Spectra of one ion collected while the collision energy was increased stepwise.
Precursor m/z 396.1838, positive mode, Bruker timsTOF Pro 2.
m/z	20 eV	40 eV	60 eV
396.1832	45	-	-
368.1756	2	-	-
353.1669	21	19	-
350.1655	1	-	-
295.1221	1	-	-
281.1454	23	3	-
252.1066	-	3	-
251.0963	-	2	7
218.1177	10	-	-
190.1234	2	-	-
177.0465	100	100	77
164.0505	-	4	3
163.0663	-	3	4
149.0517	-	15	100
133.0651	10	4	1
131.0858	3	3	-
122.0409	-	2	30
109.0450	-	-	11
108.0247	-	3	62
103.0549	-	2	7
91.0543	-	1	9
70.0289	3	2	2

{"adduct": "[M+H]+", "fragments": "133.0651 C9H9O+; 122.0409 C7H5FN+; 109.0450 C7H6F+; 108.0247 C6H3FN+", "formula": "C21H22FN5O2", "smiles": "c1cc(CC)ccc1C1CN(C(=O)c2ccc(-n3nnnc3C)cc2F)CCO1"}
